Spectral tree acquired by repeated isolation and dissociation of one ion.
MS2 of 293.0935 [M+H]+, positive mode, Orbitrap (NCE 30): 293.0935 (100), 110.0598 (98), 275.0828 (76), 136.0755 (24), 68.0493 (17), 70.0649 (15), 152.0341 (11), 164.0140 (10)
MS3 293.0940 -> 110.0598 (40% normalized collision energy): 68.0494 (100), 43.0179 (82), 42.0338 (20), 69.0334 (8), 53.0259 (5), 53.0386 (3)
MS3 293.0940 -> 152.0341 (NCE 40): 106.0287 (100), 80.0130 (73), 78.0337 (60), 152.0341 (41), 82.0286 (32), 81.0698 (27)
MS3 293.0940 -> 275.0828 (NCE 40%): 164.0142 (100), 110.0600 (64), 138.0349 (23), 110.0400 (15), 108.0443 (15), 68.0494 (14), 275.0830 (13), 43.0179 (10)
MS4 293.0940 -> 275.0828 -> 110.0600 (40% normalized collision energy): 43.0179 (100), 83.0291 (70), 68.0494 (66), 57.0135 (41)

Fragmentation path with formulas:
C14H14FN2O4+ -(C8H6FNO3)-> C6H8NO+
C14H14FN2O4+ -(H2O)-> C14H12FN2O3+ -(C8H4FNO2)-> C6H8NO+
1. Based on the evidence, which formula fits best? C14H13FN2O4
2. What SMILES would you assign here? Cc1noc(C)c1CC(=O)Nc1ccc(F)c(C(=O)O)c1
